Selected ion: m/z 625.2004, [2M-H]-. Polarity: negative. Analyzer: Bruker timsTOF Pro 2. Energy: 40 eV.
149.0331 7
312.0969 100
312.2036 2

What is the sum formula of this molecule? C14H14F3N3O2
Deduced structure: Cc1c(C(F)(F)F)n[nH]c1C(=O)NCc1ccc(CO)cc1
